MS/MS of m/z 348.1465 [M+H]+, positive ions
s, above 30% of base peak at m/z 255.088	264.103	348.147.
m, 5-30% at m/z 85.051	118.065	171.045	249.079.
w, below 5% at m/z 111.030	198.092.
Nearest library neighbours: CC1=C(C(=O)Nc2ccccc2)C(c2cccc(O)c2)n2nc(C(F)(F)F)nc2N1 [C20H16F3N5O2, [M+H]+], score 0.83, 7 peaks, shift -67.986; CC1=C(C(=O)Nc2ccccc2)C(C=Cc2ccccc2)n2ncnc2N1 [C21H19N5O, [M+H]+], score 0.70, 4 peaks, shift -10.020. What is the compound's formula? C19H17N5O2. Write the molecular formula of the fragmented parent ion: C19H18N5O2+. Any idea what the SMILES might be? CC1=C(C(=O)Nc2ccccc2)C(c2cccc(O)c2)n2ncnc2N1. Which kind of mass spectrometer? Bruker timsTOF Pro 2. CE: 20 eV. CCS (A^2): 187.9.
